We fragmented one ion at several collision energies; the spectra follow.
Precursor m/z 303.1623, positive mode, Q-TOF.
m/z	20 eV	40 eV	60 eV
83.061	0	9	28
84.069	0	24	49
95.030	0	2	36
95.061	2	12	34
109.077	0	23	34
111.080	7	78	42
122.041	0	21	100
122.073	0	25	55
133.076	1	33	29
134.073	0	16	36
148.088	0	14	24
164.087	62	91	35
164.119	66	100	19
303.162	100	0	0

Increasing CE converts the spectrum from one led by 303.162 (C16H20FN4O+) to one led by 122.041 (C7H5FN+).
1. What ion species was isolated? [M+H]+
2. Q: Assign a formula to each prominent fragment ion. 164.119 C9H14N3+, 164.087 C10H11FN+, 133.076 C8H9N2+, 122.041 C7H5FN+, 95.030 C6H4F+, 84.069 C4H8N2+, 83.061 C4H7N2+
3. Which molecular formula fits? C16H19FN4O
4. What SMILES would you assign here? Cc1c(NC2CCCN(c3ccccc3F)C2=O)cnn1C
